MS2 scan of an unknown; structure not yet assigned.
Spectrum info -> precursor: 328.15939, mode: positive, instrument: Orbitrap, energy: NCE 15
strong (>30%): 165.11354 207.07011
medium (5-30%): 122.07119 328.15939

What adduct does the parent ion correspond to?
[M+H]+
Formula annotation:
C17H21N5S
What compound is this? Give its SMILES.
Cc1cc(C)cc(NC(=S)N2CCN(c3ncccn3)CC2)c1
